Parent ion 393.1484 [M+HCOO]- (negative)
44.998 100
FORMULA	C18H24N2O3S
GROUPS	alcohol; urea; benzene ring; thiophene
SMILES	s1cccc1C(CNC(=O)NCCCc1ccccc1)OCCO
INSTRUMENT	Orbitrap ID-X
COLLISION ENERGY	NCE 60
